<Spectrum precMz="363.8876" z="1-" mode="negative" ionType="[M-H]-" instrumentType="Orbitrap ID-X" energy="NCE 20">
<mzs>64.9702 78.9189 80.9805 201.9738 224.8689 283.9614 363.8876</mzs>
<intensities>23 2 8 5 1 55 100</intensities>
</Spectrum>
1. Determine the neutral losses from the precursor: BrH (hydrogen bromide) to 283.9614
2. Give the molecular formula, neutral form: C11H9BrClNO2S2
3. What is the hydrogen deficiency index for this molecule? 7
4. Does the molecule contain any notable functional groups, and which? sulfonamide; benzene ring; thiophene; aryl chloride; aryl bromide
5. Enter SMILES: O=S(=O)(NCc1ccc(Cl)cc1)c1ccc(Br)s1
